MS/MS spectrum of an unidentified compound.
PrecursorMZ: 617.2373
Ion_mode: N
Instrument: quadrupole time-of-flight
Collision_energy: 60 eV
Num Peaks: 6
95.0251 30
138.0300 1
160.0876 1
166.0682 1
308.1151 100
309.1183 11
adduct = [2M-H]-
neutral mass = 309.1226
fragments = 308.1151 C16H14N5O2-, 95.0251 C4H3N2O-
formula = C16H15N5O2
rdbe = 12
smiles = Cc1nn(-c2ccccc2)c(C)c1NC(=O)c1ccc(=O)[nH]n1
